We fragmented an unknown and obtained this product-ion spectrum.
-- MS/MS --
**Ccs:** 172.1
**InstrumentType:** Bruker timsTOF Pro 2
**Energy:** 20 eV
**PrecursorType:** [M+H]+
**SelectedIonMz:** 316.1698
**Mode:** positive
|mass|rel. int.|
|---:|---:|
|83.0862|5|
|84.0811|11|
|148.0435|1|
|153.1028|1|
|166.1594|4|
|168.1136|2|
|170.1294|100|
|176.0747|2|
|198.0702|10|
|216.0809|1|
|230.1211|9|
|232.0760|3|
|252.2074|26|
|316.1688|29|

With [M+H]+ as the ion type, we get M = 316.1698 - 1.0073 = 315.1625.
Within 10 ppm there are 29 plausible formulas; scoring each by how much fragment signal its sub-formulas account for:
C12H19F2N7O +1.9 ppm, 85%
C14H25N3O3S +2.7 ppm, 100%
C15H18FN7 +5.6 ppm, 83%
C8H26N7O2PS +6.0 ppm, 90%
C14H25N3O3S is favoured by the fragmentation data (+2.7 ppm; RDBE 4).
Fragment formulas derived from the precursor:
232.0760 C8H14N3O3S+, loss of C6H12
230.1211 C11H20NO2S+, loss of C3H6N2O
198.0702 C8H12N3OS+, loss of C6H14O2
170.1294 C8H16N3O+, loss of C6H10O2S
84.0811 C5H10N+, loss of C9H16N2O3S; tetrahydropyridinium (piperidine type)
83.0862 C6H11+, loss of C8H15N3O3S
The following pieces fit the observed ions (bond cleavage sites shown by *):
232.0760 *S(=O)(=O)N1CCCC(N2CCNC2=O)C1
230.1211 *C1CCCN(S(=O)(=O)CC(C)C2CC2)C1
170.1294 *N1CCCC(N2CCNC2=O)C1
84.0811 *C1CCCN(*)C1
Here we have 1-[1-(2-cyclopropylpropanesulfonyl)piperidin-3-yl]imidazolidin-2-one, C14H25N3O3S, whose SMILES is CC(CS(=O)(=O)N1CCCC(N2CCNC2=O)C1)C1CC1.
